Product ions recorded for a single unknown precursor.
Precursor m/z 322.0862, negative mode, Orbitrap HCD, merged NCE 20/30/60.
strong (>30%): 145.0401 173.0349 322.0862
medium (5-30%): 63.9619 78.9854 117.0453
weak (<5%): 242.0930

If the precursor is [M-H]-, then M = 322.0862 + 1.0073 = 323.0935 Da.
Note: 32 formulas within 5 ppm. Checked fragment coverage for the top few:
C15H10FN7O +1.2 ppm, 53%
C14H17N3O4S -1.5 ppm, 100%
C12H11F2N7O2 -2.3 ppm, 84%
C13H15FN5O2P -3.9 ppm, 85%
C14H15ClFN5O -4.5 ppm, 53%
C13H15FN5O2P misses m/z 78.9854; C14H17N3O4S gets it as CH3O2S-.
The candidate C14H17N3O4S wins on explained fragment intensity; error -1.5 ppm, RDBE 8.
The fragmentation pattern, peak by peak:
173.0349 C9H5N2O2-, loss of C5H11NO2S
145.0401 C8H5N2O-, loss of C6H11NO3S
117.0453 C7H5N2-, loss of C7H11NO4S
78.9854 CH3O2S-, loss of C13H13N3O2
63.9619 O2S-, loss of C14H16N3O2
Fragment-to-structure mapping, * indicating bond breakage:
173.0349 *C(=O)Cn1c(=O)[nH]c2ccccc21
145.0401 *Cn1c(=O)[nH]c2ccccc21
78.9854 *S(C)(=O)=O
It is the C14H17N3O4S compound drawn as CS(=O)(=O)C1CCN(C(=O)Cn2c(=O)[nH]c3ccccc32)C1.
